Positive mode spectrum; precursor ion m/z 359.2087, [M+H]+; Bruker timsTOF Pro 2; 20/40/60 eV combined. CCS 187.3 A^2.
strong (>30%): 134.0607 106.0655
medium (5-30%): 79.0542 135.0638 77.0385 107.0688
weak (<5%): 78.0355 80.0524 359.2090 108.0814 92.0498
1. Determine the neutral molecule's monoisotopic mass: 358.2005
2. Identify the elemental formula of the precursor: C19H27N4O3+
3. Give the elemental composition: C19H26N4O3
4. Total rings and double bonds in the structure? 9
5. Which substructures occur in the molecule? amide
6. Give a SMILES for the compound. CC(C)c1noc(C(NC(=O)c2cccn2C2CC2)C2CCOCC2)n1
